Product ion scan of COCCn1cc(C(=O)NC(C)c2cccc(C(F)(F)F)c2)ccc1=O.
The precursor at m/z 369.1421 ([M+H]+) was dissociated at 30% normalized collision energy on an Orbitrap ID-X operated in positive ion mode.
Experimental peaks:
BEGIN PEAKS
mz 59.0491 intensity 4
mz 150.0551 intensity 9
mz 165.0661 intensity 62
mz 173.0576 intensity 18
mz 197.0924 intensity 10
mz 337.1163 intensity 100
mz 369.1423 intensity 7
END PEAKS
